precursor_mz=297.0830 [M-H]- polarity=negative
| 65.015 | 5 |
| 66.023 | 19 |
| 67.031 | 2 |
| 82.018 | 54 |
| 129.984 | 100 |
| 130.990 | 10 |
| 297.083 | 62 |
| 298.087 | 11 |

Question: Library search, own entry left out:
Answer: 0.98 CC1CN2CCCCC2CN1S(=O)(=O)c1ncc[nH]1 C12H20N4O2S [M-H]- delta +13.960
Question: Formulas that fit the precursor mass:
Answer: C6H14F4N4O5 (+0.8 ppm), C12H15FN4O2S (+1.0 ppm), C7H15F5N4OS (+5.4 ppm), C9H19N2O7P (-9.1 ppm); 43 CHNOPSFCl formulas within 10 ppm
Question: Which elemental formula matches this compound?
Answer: C12H15FN4O2S
Question: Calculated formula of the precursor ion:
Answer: C12H14FN4O2S-
Question: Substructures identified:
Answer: aniline nitrogen; sulfonamide; benzene ring; imidazole; aryl fluoride
Question: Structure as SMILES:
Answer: CCCNc1cccc(F)c1NS(=O)(=O)c1c[nH]cn1
Question: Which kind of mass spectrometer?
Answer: Bruker timsTOF Pro 2
Question: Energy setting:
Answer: 20/40/60 eV combined
Question: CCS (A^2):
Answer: 161.4
